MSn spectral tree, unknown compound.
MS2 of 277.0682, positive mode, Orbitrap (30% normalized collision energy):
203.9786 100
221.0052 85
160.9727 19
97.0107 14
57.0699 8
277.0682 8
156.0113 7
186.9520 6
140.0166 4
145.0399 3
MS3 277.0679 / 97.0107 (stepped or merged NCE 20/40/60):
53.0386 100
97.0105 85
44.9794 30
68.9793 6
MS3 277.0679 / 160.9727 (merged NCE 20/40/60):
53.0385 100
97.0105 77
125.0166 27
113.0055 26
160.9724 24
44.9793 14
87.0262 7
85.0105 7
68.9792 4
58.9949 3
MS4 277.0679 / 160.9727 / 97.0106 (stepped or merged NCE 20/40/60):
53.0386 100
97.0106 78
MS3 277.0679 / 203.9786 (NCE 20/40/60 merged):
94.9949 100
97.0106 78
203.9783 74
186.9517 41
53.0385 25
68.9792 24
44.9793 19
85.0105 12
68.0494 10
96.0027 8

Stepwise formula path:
C10H17N2O3S2+, minus C5H12N2O3S gives C5H5S+
C10H17N2O3S2+, minus C5H12N2O gives C5H5O2S2+, minus O2S gives C5H5S+
C10H17N2O3S2+, minus C4H11N gives C6H6NO3S2+
ADDUCT: [M+H]+
FORMULA: C10H16N2O3S2
SMILES: C(=O)(NC(C)CC)c1cc(S(N)(=O)=O)c(C)s1
